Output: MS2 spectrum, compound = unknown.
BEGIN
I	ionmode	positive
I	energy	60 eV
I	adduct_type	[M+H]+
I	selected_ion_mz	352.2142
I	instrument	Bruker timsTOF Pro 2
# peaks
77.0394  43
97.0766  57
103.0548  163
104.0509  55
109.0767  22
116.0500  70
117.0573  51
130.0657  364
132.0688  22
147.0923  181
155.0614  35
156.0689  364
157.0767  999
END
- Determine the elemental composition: C20H25N5O
- Best-matching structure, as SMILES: COC1CC(c2nc(C)c(C)[nH]2)N(Cc2nccn2-c2ccccc2)C1
